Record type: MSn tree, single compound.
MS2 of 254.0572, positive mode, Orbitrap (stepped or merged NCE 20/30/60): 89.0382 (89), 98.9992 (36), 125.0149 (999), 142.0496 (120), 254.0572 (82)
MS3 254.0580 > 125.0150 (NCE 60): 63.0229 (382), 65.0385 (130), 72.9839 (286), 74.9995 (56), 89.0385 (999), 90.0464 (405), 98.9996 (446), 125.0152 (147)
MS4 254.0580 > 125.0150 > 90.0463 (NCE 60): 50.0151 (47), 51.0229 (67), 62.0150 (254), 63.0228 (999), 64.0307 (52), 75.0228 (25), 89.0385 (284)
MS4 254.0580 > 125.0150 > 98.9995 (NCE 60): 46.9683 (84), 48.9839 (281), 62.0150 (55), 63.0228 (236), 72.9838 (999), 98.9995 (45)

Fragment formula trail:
C12H13ClNO3+ -(C5H7NO3)-> C7H6Cl+ -(Cl)-> C7H6+
C12H13ClNO3+ -(C5H7NO3)-> C7H6Cl+ -(C2H2)-> C5H4Cl+
1. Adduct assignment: [M+H]+
2. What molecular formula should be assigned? C12H12ClNO3
3. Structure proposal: O=C(O)C1CC(=O)N(Cc2ccccc2Cl)C1
